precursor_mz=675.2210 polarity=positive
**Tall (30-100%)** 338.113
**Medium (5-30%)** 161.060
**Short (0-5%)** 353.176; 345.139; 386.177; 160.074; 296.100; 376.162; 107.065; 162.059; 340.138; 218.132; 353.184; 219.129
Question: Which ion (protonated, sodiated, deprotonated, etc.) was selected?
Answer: [2M+H]+
Question: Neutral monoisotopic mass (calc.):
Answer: 337.1063
Question: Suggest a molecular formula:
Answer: C18H15N3O4
Question: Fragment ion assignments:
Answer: 338.113 C18H16N3O4+; 161.060 C10H9O2+
Question: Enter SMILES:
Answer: C=CCOc1ccc(C(=O)Nc2ccc(-c3noc(=O)[nH]3)cc2)cc1
Question: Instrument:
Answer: Bruker timsTOF Pro 2
Question: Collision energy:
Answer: 20/40/60 eV combined
Question: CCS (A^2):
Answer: 266.4
